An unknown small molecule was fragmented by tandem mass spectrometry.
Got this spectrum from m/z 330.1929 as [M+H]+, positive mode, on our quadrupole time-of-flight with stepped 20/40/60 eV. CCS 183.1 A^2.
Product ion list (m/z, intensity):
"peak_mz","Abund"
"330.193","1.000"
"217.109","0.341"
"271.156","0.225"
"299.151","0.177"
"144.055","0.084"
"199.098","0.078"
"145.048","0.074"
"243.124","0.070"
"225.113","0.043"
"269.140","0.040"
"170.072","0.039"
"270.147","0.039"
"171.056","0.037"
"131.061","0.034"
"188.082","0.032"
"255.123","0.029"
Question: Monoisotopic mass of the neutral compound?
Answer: 329.1852
Question: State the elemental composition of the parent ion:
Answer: C17H24N5O2+
Question: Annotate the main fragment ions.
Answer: 299.151 C16H19N4O2+; 271.156 C15H19N4O+; 217.109 C11H13N4O+; 199.098 C11H11N4+; 144.055 C8H6N3+
Question: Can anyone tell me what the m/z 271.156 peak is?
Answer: C15H19N4O+
Question: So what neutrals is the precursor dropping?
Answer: CH5N (methylamine) to 299.151
Question: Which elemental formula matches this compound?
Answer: C17H23N5O2
Question: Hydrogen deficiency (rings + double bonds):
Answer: 9
Question: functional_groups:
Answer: amide, alcohol, benzene ring, piperidine, pyrimidine
Question: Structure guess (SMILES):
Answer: c1cccc2nc(N3CCC(C(=O)NC)CC3)nc(NCCO)c12
